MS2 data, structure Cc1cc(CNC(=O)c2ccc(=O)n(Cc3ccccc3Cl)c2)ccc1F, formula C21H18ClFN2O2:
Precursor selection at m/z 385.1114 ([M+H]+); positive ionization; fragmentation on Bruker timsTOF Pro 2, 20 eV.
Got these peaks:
ions = [(122.0244, 7, "C6H4NO2+"), (123.0613, 10, "C8H8F+"), (125.0160, 100), (151.0519, 2), (220.0535, 6), (247.0691, 14), (385.1131, 77, "C21H19ClFN2O2+")]
